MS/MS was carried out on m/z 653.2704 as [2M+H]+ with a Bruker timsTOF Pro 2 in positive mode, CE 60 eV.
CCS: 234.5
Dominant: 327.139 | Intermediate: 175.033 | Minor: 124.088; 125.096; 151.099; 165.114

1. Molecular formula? C16H18N6S
2. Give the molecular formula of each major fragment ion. 327.139 C16H19N6S+; 175.033 C9H7N2S+; 165.114 C8H13N4+; 151.099 C7H11N4+; 125.096 C6H11N3+
3. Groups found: tertiary amine; pyridine; thiazole
4. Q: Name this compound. 3-[5-({3-ethyl-5H,6H,7H,8H-[1,2,4]triazolo[4,3-a]pyrazin-7-yl}methyl)-1,3-thiazol-2-yl]pyridine
5. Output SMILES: CCc1nnc2n1CCN(Cc1cnc(-c3cccnc3)s1)C2
